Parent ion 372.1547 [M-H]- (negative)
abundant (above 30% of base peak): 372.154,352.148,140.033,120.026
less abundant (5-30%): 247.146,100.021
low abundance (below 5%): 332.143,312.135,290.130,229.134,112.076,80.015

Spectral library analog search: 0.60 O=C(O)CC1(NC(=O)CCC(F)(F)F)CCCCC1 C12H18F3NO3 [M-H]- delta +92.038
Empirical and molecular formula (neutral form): C17H22F3N3O3
What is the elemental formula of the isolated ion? C17H21F3N3O3-
Fragment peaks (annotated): 352.148 C17H20F2N3O3-, 140.033 C4H5F3NO-, 120.026 C4H4F2NO-, 112.076 C6H10NO-, 100.021 C4H3FNO-
Structure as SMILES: COc1ccccc1N1CCC(NC(=O)CC(=O)NCC(F)(F)F)CC1
Instrument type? Bruker timsTOF Pro 2
Energy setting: 20 eV
Collision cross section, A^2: 189.2
